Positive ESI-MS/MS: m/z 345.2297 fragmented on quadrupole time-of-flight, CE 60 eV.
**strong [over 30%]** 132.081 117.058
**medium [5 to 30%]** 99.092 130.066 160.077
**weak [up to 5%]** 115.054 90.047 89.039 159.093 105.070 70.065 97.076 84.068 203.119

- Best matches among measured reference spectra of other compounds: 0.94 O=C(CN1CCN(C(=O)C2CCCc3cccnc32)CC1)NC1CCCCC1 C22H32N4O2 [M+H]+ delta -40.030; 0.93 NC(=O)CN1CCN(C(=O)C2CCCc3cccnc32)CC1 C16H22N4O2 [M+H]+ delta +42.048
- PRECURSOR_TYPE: [M+H]+
- Monoisotopic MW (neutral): 344.2212
- Give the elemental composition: C19H28N4O2
- Fragment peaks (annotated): 160.077 C10H10NO+; 132.081 C9H10N+; 130.066 C9H8N+; 117.058 C8H7N+; 99.092 C5H11N2+
- List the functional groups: amide; tertiary amine; pyridine; piperazine
- Structure, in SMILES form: CC(C)NC(=O)CN1CCN(C(=O)C2CCCc3cccnc32)CC1
- Substance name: N-(propan-2-yl)-2-[4-(5,6,7,8-tetrahydroquinoline-8-carbonyl)piperazin-1-yl]acetamide
